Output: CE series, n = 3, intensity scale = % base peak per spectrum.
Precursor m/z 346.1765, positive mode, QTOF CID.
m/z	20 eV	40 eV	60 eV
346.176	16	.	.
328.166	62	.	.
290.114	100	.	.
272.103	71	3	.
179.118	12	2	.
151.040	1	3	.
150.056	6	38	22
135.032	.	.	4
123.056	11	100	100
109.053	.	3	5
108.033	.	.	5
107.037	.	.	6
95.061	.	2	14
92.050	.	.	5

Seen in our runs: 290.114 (C14H16N3O4+) tops the low-energy scan, 123.056 (C6H7N2O+) tops the high-energy scan.
{"adduct": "[M+H]+", "fragments": "328.166 C18H22N3O3+, 290.114 C14H16N3O4+, 272.103 C14H14N3O3+, 179.118 C10H15N2O+, 150.056 C8H8NO2+, 123.056 C6H7N2O+, 95.061 C5H7N2+", "formula": "C18H23N3O4", "smiles": "CCc1c(C(=O)Nc2ccc(C(=O)O)c(OC)c2)cnn1C(C)(C)C"}
